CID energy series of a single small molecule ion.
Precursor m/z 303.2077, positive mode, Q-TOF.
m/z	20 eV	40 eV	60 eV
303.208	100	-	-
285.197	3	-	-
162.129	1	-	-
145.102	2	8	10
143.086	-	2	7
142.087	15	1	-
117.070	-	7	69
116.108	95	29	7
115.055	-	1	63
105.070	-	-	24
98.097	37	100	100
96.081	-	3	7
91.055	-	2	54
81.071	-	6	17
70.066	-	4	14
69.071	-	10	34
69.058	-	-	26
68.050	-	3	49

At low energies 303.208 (C18H27N2O2+) dominates the spectrum; 98.097 (C6H12N+) does so at high energies.
Adduct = [M+H]+
Fragments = 145.102 C11H13+; 142.087 C7H12NO2+; 117.070 C9H9+; 116.108 C6H14NO+; 115.055 C9H7+; 105.070 C8H9+; 98.097 C6H12N+; 91.055 C7H7+
Formula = C18H26N2O2
Smiles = CC(O)C1CCN(C(=O)NCCC2Cc3ccccc3C2)C1
